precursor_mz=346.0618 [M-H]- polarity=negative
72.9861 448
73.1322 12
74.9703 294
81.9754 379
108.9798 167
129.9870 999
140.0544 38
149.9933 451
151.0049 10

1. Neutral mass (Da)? 347.0686
2. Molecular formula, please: C12H15F2N5OS2
3. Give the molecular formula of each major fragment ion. 149.9933 C3H2F2N3S-, 140.0544 C7H10NS-, 129.9870 C3HFN3S-, 81.9754 C3NS-
4. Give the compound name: 3-[(4-tert-butyl-1,3-thiazol-2-yl)methyl]-1-[5-(difluoromethyl)-1,3,4-thiadiazol-2-yl]urea
5. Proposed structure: CC(C)(C)c1csc(CNC(=O)Nc2nnc(C(F)F)s2)n1
6. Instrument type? Bruker timsTOF Pro 2
7. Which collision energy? 60 eV
8. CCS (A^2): 186.2
